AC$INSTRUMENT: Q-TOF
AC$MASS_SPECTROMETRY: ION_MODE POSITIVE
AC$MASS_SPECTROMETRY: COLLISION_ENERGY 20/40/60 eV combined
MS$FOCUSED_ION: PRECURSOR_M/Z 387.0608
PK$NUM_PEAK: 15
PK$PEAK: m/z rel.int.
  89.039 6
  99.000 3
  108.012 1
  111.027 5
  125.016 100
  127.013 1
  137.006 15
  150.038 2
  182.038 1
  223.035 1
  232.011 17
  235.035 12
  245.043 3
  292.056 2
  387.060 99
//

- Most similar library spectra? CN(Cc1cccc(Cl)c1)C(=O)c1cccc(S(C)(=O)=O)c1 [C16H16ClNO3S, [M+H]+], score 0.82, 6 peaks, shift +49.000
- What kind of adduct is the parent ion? [M+H]+
- State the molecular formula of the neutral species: C16H19ClN2O3S2
- Precursor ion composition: C16H20ClN2O3S2+
- Peak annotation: 232.011 C8H10NO3S2+, 137.006 C7H5OS+, 125.016 C7H6Cl+
- Diagnostic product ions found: 125.016 = chlorobenzyl
- How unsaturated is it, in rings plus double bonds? 8
- Annotated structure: CN(Cc1cccc(Cl)c1)C(=O)c1ccc(CCNS(C)(=O)=O)s1
